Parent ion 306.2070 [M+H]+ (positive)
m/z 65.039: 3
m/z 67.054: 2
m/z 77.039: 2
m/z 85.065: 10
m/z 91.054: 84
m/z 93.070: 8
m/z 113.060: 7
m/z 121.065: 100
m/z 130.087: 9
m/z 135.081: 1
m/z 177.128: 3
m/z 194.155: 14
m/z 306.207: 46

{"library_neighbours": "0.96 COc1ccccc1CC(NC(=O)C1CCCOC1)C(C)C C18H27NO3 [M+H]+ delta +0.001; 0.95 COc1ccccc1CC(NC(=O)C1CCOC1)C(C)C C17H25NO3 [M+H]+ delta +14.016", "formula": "C18H27NO3", "fragments": "194.155 C12H20NO+, 130.087 C6H12NO2+, 121.065 C8H9O+, 91.054 C7H7+, 85.065 C5H9O+", "smiles": "COc1ccccc1CC(NC(=O)C1CCOCC1)C(C)C", "instrument": "Bruker timsTOF Pro 2", "collision_energy": "20/40/60 eV combined", "ccs": "169.3"}
